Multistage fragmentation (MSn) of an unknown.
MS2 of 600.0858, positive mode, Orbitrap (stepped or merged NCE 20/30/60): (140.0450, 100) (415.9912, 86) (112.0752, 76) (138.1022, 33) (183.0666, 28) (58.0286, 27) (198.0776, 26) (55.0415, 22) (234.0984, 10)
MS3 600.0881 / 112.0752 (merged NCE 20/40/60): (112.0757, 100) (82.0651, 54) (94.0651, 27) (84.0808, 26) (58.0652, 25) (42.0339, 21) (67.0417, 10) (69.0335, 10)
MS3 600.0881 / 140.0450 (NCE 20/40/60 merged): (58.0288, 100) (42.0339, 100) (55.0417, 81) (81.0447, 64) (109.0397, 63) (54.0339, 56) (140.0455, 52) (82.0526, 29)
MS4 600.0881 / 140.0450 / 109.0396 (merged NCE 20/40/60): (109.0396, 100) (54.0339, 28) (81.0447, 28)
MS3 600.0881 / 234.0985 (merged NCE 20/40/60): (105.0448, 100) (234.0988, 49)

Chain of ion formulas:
C24H24BrClN9O3+, minus C18H14BrClN8O2 gives C6H10NO+
C24H24BrClN9O3+, minus C14H12BrClN4O gives C10H12N5O2+
{"adduct": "[M]+", "formula": "C24H24BrClN9O3+", "smiles": "Cn1cnc([N+](=O)[O-])c1C[N+](C)(C)CC=CC(=O)Nc1cc2c(Nc3ccc(Cl)c(Br)c3)ncnc2cn1", "name": "Tarloxotinib"}
